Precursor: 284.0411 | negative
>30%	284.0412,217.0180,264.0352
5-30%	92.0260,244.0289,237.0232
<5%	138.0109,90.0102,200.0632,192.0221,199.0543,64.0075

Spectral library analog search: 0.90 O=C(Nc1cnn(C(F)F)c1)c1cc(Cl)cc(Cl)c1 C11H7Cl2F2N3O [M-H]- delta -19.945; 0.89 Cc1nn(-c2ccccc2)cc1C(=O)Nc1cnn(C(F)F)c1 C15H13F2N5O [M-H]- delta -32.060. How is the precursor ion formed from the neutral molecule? [M-H]-. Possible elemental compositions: C12H10ClF2N3O (+1.2 ppm), C6H11F4NO7 (+4.3 ppm), C13H13F2NS2 (+9.2 ppm); 36 CHNOPSFCl formulas within 10 ppm. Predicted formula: C12H10ClF2N3O. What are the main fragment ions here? 264.0352 C12H8ClFN3O-; 244.0289 C12H7ClN3O-; 237.0232 C11H7ClFN2O-; 217.0180 C11H6ClN2O-; 138.0109 C5HFN3O-; 90.0102 C4N3-. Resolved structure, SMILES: c1(C)ccc(C(=O)Nc2cnn(C(F)F)c2)cc1Cl. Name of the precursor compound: 3-chloro-N-[1-(difluoromethyl)-1H-pyrazol-4-yl]-4-methylbenzamide. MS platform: Bruker timsTOF Pro 2. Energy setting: 20/40/60 eV combined. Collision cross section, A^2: 161.1.
